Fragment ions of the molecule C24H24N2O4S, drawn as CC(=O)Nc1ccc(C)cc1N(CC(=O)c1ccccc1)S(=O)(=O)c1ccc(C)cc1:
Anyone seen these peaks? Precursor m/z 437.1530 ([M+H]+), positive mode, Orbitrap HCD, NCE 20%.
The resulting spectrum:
strong (>30%): 282.1363 [C17H18N2O2+] 281.1285 [C17H17N2O2+] 177.1021 [C10H13N2O+]
medium (5-30%): 377.1315 [C22H21N2O2S+] 264.1255 240.1256 239.1177 [C15H15N2O+] 221.1072 [C15H13N2+]
weak (<5%): 395.1424 [C22H23N2O3S+] 265.1336 [C17H17N2O+] 222.1149
